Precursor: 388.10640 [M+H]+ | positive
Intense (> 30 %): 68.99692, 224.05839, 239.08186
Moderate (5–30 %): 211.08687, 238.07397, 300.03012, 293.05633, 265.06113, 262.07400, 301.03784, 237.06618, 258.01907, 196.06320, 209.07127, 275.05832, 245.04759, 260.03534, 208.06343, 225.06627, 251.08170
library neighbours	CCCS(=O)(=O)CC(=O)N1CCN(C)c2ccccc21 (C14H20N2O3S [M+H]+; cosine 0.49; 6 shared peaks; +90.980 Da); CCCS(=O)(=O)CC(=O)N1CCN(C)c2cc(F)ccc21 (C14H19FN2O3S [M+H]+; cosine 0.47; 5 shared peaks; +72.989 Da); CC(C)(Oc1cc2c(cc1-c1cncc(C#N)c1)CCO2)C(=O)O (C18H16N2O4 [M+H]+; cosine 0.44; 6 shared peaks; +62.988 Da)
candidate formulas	C10H11F6N9O (+0.1 ppm), C12H23ClF4NO4P (+0.5 ppm), C19H18ClN3O4 (+1.4 ppm), C23H12F3N3 (+2.0 ppm), C17H22FNO4S2 (+4.4 ppm); 71 CHNOPSFCl formulas within 5 ppm
formula	C19H18ClN3O4
fragments	301.03784 C15H10ClN2O3+, 293.05633 C16H9N2O4+, 265.06113 C15H9N2O3+, 238.07397 C11H13ClN3O+, 224.05839 C10H11ClN3O+
class	Azoles / Pyrazoles
smiles	CCNC(=O)c1[nH]nc(-c2cc(Cl)c(O)cc2O)c1-c1ccc(OC)cc1
name	5-(5-chloro-2,4-dihydroxyphenyl)-N-ethyl-4-(4-methoxyphenyl)-1H-pyrazole-3-carboxamide
instrument	Orbitrap ID-X
collision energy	NCE 60%
